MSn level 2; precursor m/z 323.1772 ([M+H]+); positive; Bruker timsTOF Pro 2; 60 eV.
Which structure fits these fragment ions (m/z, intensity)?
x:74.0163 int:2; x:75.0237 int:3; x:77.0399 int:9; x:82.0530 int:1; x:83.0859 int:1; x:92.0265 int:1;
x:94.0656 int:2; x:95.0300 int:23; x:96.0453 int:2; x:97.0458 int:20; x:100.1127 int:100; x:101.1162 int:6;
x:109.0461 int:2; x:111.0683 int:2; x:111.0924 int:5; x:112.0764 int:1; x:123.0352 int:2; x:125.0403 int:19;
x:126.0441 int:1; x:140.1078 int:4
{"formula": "C17H23FN2O3", "smiles": "C1NC(=O)C(NC(=O)CCOc2ccccc2F)C1(CC)CC", "name": "N-(4,4-diethyl-2-oxopyrrolidin-3-yl)-3-(2-fluorophenoxy)propanamide"}
